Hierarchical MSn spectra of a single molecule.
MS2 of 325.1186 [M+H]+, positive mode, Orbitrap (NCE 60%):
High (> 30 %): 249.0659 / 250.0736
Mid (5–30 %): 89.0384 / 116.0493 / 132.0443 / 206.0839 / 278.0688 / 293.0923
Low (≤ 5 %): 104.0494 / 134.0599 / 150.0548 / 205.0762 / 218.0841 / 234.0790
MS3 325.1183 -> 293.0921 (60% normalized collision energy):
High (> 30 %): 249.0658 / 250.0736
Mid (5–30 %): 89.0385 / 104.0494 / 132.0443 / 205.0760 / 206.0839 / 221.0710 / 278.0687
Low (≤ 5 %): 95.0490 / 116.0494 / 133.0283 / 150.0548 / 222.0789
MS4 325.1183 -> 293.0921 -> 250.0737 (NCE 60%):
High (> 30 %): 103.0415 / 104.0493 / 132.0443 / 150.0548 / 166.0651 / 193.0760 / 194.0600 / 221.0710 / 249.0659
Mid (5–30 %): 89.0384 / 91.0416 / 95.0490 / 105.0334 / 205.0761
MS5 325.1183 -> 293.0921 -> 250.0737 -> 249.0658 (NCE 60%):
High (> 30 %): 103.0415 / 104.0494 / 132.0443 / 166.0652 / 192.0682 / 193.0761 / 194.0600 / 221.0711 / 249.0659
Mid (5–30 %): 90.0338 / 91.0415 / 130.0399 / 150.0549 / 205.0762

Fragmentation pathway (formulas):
C18H17N2O4+ -(CH4O)-> C17H13N2O3+ -(C2H3O)-> C15H10N2O2+ -(H)-> C15H9N2O2+
What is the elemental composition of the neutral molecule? C18H16N2O4
Molecular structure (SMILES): COC(=O)c1ncn(-c2ccc(OC)cc2)c1-c1ccccc1O
